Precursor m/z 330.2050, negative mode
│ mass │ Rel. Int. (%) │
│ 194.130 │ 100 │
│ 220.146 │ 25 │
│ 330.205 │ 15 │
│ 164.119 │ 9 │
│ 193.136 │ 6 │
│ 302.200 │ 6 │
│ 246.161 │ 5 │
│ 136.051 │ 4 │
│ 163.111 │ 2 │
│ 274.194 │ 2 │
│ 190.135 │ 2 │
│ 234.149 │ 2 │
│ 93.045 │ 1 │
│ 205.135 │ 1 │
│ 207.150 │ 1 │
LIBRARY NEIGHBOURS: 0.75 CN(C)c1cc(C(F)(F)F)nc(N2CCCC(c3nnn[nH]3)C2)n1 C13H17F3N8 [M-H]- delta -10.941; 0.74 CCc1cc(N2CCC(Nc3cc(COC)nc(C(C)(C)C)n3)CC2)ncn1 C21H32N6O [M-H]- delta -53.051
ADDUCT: [M-H]-
CANDIDATE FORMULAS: C16H25N7O (+0.7 ppm), C13H26FN7O2 (-2.8 ppm), C16H30FN3OS (+8.8 ppm); 16 CHNOPSFCl formulas within 10 ppm
FORMULA: C16H25N7O
SMILES: COCc1cc(N2CCC(Cc3nnn[nH]3)C2)nc(C(C)(C)C)n1
INSTRUMENT: Bruker timsTOF Pro 2
COLLISION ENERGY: 40 eV
CCS: 195.0
